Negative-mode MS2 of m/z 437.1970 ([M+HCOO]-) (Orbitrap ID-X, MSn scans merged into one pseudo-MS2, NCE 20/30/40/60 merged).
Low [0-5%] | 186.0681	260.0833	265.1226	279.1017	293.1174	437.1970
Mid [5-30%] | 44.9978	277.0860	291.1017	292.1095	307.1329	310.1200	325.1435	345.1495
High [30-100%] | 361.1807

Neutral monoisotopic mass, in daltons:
392.1999
The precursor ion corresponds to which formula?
C23H30FO7-
Which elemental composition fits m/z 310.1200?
C19H18O4-
The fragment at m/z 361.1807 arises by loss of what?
C2H4O3
Assigned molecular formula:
C22H29FO5
Name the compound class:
Lipids and lipid-like molecules > Steroids and steroid derivatives > Hydroxysteroids
Identify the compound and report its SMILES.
CC1CC2C3CCC4=CC(=O)C=CC4(C)C3(F)C(O)CC2(C)C1(O)C(=O)CO
